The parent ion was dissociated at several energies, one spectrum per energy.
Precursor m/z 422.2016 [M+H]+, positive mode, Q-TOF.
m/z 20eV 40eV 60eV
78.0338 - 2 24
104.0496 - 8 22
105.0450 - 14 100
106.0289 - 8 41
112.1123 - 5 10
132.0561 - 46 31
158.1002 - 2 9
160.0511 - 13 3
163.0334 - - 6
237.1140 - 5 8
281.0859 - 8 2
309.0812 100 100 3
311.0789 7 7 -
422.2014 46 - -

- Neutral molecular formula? C23H27N5OS
- SMILES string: Cc1ccccc1-n1c(SCC(=O)N2CC(C)CC(C)C2)nnc1-c1cccnc1
